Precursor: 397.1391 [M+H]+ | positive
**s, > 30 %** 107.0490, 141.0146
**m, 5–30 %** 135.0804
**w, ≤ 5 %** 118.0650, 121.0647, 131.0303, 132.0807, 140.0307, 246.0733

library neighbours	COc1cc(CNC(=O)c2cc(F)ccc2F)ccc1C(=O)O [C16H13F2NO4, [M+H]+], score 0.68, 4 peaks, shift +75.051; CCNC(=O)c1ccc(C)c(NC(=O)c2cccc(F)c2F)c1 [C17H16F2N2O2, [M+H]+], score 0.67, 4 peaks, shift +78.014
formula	C19H22F2N2O3S
smiles	CC(CNS(=O)(=O)C(C)C)c1ccc(NC(=O)c2cc(F)cc(F)c2)cc1
instrument	Orbitrap ID-X
collision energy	60% (normalized)
